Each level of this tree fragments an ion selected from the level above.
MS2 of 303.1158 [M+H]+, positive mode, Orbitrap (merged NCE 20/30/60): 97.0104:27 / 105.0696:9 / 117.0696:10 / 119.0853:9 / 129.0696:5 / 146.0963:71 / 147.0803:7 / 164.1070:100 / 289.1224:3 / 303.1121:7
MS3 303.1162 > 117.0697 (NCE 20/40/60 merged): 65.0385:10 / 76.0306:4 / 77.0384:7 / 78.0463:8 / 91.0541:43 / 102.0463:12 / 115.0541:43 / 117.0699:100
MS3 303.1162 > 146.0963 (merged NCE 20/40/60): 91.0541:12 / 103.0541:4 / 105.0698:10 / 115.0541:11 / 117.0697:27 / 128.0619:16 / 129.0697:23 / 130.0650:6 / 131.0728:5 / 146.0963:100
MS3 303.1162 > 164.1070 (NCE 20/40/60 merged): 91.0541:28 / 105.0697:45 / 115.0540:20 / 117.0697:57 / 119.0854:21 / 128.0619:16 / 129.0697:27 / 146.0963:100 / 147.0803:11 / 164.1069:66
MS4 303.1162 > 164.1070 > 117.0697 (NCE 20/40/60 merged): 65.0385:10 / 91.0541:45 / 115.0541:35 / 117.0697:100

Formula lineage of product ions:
C16H19N2O2S+ -(C7H10N2O2S)-> C9H9+
C16H19N2O2S+ -(C6H7NO2S)-> C10H12N+
C16H19N2O2S+ -(C6H5NOS)-> C10H14NO+ -(CH5NO)-> C9H9+
Formula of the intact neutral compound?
C16H18N2O2S
Report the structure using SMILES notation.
C1OC(CNC(=O)NCc2cccs2)Cc2ccccc21
